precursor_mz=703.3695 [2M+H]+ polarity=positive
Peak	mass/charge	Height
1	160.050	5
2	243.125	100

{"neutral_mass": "351.1808", "formula": "C18H21N7O", "fragments": "243.125 C13H15N4O+, 160.050 C8H6N3O+", "smiles": "Cn1cnc2cc(C(=O)N3CCCC3Cn3cc(C4CC4)nn3)cnc21", "instrument": "Bruker timsTOF Pro 2", "collision_energy": "60 eV", "ccs": "252.1"}
